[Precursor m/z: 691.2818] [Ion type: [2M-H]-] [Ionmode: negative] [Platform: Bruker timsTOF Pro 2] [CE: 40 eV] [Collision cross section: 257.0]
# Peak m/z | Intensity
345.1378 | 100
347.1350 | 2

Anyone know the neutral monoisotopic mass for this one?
346.1448
Which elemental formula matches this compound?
C19H23ClN2O2
